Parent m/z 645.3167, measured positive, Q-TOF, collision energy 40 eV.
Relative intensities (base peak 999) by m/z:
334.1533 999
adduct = [2M+Na]+
neutral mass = 311.1634
formula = C18H21N3O2
fragments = 334.1533 C18H21N3NaO2+
